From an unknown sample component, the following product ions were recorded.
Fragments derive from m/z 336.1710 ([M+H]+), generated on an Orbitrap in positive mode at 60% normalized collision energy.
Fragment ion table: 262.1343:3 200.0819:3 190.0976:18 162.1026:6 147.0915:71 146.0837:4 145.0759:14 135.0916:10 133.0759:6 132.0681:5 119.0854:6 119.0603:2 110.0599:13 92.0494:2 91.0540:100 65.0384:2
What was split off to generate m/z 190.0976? C10H10O
Which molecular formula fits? C20H21N3O2
What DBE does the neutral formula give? 12
Connectivity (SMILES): O=c1c(NC(=O)C(CC)c2ccccc2)c(C)nc2ccc(C)cn12
